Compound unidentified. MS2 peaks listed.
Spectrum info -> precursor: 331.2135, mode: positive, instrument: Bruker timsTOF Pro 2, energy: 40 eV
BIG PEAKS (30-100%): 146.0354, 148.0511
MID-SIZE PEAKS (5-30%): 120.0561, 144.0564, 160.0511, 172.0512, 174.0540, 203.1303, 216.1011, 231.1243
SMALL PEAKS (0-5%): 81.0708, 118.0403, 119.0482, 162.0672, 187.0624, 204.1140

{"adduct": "[M+H]+", "formula": "C18H26N4O2", "smiles": "CCCN(C(=O)c1cnn2ccncc12)C1CC(OCC)C1(C)C", "name": "N-(3-ethoxy-2,2-dimethylcyclobutyl)-N-propylpyrazolo[1,5-a]pyrazine-3-carboxamide"}
